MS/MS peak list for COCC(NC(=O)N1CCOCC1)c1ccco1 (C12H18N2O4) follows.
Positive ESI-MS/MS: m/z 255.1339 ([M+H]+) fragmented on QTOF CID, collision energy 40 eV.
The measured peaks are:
strong (>30%): 125.061 [C7H9O2+] 114.055 [C5H8NO2+] 97.065 [C6H9O+] 95.050 [C6H7O+] 88.077 [C4H10NO+]
medium (5-30%): 131.083 [C5H11N2O2+] 93.034 [C6H5O+] 82.042 [C5H6O+] 81.034 [C5H5O+] 79.055 [C6H7+] 77.040 [C6H5+] 70.030 [C3H4NO+] 67.055 [C5H7+]
Collision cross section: 155.6
